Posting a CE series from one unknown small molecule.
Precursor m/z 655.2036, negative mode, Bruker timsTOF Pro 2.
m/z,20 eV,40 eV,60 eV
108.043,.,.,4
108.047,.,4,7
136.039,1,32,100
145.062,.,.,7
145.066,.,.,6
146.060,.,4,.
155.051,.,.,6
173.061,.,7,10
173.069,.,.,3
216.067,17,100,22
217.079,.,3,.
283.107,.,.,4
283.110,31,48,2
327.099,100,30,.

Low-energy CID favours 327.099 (C17H15N2O5-), whereas high-energy CID favours 136.039 (C7H6NO2-).
Adduct	[2M-H]-
Fragments	327.099 C17H15N2O5-, 283.110 C16H15N2O3-, 136.039 C7H6NO2-
Formula	C17H16N2O5
Smiles	O=C(NC(C(=O)O)c1ccc2c(c1)CCO2)c1cc(C2CC2)no1
Name	2-[(3-cyclopropyl-1,2-oxazol-5-yl)formamido]-2-(2,3-dihydro-1-benzofuran-5-yl)acetic acid
